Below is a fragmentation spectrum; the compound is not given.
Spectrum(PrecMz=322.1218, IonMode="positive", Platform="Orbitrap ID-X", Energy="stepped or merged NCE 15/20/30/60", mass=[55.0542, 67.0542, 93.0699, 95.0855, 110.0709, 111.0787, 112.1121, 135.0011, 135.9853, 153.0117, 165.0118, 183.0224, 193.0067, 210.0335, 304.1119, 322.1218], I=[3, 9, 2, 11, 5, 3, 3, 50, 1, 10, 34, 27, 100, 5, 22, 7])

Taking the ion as [M+H]+, the neutral mass is 322.1218 - 1.0073 = 321.1145 Da.
Accurate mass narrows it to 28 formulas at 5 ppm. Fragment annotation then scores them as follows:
C15H19N3O3S -0.6 ppm, 100%
C9H18F3N3O6 -0.8 ppm, 77%
C15H16F5NO -2.1 ppm, 64%
Flag: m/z 153.0117 has no C9H18F3N3O6-derived formula; C15H19N3O3S gives C6H5N2OS+.
The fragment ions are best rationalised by C15H19N3O3S (delta -0.6 ppm, RDBE 8).
With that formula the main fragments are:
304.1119 C15H18N3O2S+, loss of water (H2O)
210.0335 C8H8N3O2S+, loss of C7H12O
193.0067 C8H5N2O2S+, loss of C7H15NO
165.0118 C7H5N2OS+, loss of C8H15NO2
153.0117 C6H5N2OS+, loss of C9H15NO2
135.0011 C6H3N2S+, loss of C9H17NO3
95.0855 C7H11+, loss of C8H9N3O3S
67.0542 C5H7+, loss of C10H13N3O3S
Compound: O=C(Cn1cnc2sccc2c1=O)NCC1(O)CCCCC1; Formula: C15H19N3O3S
